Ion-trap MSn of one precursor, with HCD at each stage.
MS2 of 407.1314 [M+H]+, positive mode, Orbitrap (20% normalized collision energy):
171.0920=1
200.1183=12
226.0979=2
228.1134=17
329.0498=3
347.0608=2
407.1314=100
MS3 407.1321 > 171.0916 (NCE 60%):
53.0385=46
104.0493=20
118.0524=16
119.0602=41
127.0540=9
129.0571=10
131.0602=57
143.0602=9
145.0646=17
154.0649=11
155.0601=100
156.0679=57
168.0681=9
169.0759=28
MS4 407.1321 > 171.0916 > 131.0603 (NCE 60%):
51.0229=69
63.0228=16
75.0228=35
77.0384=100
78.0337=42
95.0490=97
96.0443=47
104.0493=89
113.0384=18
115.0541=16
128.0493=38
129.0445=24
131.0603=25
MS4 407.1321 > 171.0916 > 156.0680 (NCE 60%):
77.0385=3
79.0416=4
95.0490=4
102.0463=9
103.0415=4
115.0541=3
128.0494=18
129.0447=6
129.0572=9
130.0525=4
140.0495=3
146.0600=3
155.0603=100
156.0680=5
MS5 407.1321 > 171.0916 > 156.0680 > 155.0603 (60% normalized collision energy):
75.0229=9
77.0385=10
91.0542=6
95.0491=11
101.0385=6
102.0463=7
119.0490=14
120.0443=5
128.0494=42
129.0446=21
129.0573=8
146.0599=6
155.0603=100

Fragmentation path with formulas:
C22H17F2N4O2+ -(C11H6F2N2O2)-> C11H11N2+ -(C3H4)-> C8H7N2+
C22H17F2N4O2+ -(C11H6F2N2O2)-> C11H11N2+ -(CH3)-> C10H8N2+ -(H)-> C10H7N2+
FORMULA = C22H16F2N4O2
SMILES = C#Cc1cc(F)c(NC(=O)C(=O)N2CC=C(c3c[nH]c4ncccc34)CC2)c(F)c1
